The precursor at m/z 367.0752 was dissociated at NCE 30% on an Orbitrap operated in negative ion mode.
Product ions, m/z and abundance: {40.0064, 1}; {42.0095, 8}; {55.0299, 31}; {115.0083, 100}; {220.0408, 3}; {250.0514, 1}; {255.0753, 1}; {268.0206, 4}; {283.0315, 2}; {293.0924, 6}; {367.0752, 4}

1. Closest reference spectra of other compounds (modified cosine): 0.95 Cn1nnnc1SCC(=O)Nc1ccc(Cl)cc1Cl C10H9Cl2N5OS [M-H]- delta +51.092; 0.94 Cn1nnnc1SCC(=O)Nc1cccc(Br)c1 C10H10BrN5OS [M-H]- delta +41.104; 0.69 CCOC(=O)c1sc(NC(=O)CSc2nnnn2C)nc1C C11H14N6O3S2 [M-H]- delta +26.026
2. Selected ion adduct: [M-H]-
3. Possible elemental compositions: C14H17ClN6O2S (+0.7 ppm), C12H10F6N6O (+1.2 ppm), C19H16N2O4S (-1.6 ppm), C20H17FN2S2 (+2.1 ppm), C19H13FN2O5 (+4.4 ppm); 78 CHNOPSFCl formulas within 5 ppm
4. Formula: C14H17ClN6O2S
5. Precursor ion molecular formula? C14H16ClN6O2S-
6. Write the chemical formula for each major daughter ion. 268.0206 C12H11ClNO2S-, 115.0083 C2H3N4S-
7. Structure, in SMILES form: Cn1nnnc1SCC(=O)Nc1cc(Cl)ccc1N1CCOCC1
